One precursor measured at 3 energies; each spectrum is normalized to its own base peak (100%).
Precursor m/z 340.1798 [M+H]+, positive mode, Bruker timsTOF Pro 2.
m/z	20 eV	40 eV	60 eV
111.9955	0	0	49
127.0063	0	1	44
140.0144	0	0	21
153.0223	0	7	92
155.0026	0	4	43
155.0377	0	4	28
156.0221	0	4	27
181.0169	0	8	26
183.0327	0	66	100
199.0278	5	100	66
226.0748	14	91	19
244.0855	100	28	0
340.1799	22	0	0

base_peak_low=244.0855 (C10H15ClN3O2+); base_peak_high=183.0327 (C8H8ClN2O+)
{"formula": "C17H26ClN3O2", "smiles": "CN(C)C(=O)c1cnc(NCCOC2CCCCCC2)c(Cl)c1", "name": "5-chloro-6-{[2-(cycloheptyloxy)ethyl]amino}-N,N-dimethylpyridine-3-carboxamide"}
